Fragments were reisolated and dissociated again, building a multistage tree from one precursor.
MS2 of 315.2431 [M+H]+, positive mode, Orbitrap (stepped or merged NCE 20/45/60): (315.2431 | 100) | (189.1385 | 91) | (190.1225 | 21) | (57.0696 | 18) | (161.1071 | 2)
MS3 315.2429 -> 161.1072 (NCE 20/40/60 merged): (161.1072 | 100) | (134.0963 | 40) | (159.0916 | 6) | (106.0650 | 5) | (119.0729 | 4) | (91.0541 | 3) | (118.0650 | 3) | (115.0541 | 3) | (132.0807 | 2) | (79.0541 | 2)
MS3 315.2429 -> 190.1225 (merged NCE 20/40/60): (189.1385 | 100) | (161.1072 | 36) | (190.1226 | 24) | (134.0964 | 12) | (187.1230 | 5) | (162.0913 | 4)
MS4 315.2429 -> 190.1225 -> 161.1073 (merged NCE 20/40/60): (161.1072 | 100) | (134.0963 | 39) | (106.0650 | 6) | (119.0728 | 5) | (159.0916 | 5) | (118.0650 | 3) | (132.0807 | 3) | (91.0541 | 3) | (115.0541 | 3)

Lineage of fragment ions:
C20H31N2O+ -(C10H18O)-> C10H13N2+
- Empirical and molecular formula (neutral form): C20H30N2O
- Likely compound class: N-arylamides
- What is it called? N-{1H,2H,3H,5H,6H,7H,8H-CYCLOPENTA[B]QUINOLIN-9-YL}-2-PROPYLPENTANAMIDE
- Connectivity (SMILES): CCCC(CCC)C(=O)Nc1c2c(nc3c1CCC3)CCCC2
